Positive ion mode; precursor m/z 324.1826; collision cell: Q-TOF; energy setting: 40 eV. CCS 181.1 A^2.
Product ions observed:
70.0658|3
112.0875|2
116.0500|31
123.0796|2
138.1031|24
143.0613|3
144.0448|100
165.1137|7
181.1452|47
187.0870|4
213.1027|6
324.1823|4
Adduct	[M+H]+
Fragments	213.1027 C13H13N2O+; 187.0870 C11H11N2O+; 181.1452 C9H17N4+; 165.1137 C8H13N4+; 144.0448 C9H6NO+; 138.1031 C7H12N3+; 116.0500 C8H6N+
Formula	C18H21N5O
Smiles	CC(C)c1nnc2n1CCN(C(=O)c1cccc3cc[nH]c13)C2C
